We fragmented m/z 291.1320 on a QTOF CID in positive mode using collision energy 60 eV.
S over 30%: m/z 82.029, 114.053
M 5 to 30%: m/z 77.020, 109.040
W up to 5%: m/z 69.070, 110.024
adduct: [M+H]+
candidate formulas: C13H17F3N2O2 (+1.8 ppm), C10H18N4O6 (+7.2 ppm), C8H20F2N4O3S (+7.9 ppm), C15H24ClFS (-8.3 ppm); 27 CHNOPSFCl formulas within 10 ppm
formula: C13H17F3N2O2
rdbe: 5
smiles: c1(CC(=O)N(CCC(F)(F)F)C2CCCC2)ccon1
